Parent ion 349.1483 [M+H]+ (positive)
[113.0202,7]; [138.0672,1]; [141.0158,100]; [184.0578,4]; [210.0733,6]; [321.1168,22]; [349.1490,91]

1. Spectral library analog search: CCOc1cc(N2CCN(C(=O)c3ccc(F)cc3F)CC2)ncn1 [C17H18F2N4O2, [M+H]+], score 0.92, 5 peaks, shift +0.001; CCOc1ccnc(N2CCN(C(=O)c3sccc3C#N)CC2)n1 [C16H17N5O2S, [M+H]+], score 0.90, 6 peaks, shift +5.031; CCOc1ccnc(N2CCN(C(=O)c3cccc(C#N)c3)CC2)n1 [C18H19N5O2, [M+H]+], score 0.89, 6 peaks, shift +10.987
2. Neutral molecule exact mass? 348.1398
3. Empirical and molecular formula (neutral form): C17H18F2N4O2
4. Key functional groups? amide, benzene ring, piperazine, pyrimidine, aryl fluoride
5. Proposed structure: CCOc1cc(N2CCN(C(=O)c3c(F)cccc3F)CC2)ncn1
6. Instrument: Bruker timsTOF Pro 2
7. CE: stepped 20/40/60 eV
8. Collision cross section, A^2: 181.7
